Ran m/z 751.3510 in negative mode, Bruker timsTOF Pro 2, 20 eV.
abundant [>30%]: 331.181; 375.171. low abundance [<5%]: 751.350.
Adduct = [2M-H]-
Formula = C23H24N2O3
Fragments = 375.171 C23H23N2O3-, 331.181 C22H23N2O-
Smiles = Cc1cccc2[nH]cc(CC(=O)N3CCC(C(=O)O)(c4ccccc4)CC3)c12
